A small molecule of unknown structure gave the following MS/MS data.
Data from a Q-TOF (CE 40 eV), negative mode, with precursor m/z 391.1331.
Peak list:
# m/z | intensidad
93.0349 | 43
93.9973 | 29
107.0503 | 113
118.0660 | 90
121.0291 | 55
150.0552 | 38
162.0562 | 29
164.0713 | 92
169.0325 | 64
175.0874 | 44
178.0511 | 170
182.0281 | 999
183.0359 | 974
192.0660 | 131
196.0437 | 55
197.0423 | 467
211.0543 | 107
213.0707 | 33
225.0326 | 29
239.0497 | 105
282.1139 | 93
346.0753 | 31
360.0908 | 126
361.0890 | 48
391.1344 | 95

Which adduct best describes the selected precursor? [M-H]-. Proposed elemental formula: C19H24N2O5S. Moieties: amide, methoxy, sulfonamide, benzene ring. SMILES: COc1cccc(C(OC)C(=O)N(C)C(C)c2cccc(S(N)(=O)=O)c2)c1.
